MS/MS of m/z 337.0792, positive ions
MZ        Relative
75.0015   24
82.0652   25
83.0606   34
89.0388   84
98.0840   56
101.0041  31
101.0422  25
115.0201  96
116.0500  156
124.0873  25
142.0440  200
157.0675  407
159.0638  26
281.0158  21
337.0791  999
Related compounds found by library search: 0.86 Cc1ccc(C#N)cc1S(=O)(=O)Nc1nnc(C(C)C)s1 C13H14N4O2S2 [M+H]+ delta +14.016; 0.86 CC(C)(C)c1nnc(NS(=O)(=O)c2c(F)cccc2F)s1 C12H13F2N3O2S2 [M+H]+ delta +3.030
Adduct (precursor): [M+H]+
Give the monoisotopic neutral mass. 336.0715
Candidate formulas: C12H10F2N8S (+0.6 ppm), C14H16N4O2S2 (+1.4 ppm), C9H18ClFN2O8 (-4.9 ppm), C8H12F4N4O6 (+7.8 ppm); 110 CHNOPSFCl formulas within 10 ppm
What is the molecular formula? C14H16N4O2S2
Functional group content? nitrile; sulfonamide; benzene ring
Structure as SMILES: Cc1cc(C#N)ccc1S(=O)(=O)Nc1nnc(C(C)(C)C)s1
Identify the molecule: N-(5-tert-butyl-1,3,4-thiadiazol-2-yl)-4-cyano-2-methylbenzene-1-sulfonamide
Instrument: Bruker timsTOF Pro 2
Which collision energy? stepped 20/40/60 eV
CCS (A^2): 181.2
